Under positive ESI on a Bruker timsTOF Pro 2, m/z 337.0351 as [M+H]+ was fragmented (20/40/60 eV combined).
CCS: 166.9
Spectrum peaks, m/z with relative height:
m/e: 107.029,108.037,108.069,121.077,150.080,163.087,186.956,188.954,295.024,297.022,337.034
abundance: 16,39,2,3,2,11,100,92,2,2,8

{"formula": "C15H14BrFN2O", "smiles": "CC(=O)Nc1cccc(NCc2ccc(F)cc2Br)c1"}
